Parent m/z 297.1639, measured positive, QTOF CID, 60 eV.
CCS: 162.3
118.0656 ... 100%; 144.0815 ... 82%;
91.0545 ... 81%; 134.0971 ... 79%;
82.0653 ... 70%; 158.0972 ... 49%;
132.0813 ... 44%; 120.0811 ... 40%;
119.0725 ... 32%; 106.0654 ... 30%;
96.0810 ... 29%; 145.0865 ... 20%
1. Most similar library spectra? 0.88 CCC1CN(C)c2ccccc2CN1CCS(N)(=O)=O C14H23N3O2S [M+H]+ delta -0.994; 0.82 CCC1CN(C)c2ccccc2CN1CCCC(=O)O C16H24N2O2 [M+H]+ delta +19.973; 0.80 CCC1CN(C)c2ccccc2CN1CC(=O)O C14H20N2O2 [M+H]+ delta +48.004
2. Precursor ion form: [M+H]+
3. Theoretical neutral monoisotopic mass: 296.1558
4. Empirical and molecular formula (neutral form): C15H24N2O2S
5. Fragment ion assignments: 144.0815 C10H10N+, 118.0656 C8H8N+, 91.0545 C7H7+
6. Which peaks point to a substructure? 91.0545 = benzyl/tropylium
7. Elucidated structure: CCC1CN(C)c2ccccc2CN1CCS(C)(=O)=O
